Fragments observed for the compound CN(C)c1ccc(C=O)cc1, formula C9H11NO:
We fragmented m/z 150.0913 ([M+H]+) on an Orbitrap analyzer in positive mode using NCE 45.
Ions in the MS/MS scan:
30-100%: 106.0649 [C7H8N+], 107.0727 [C7H9N+], 120.0806 [C8H10N+], 121.0884 [C8H11N+] | 5-30%: 79.0540 [C6H7+], 95.0489, 122.0962 [C8H12N+], 134.0599 [C8H8NO+], 135.0678 [C8H9NO+], 150.0912 [C9H12NO+] | 0-5%: 44.0494 [C2H6N+]
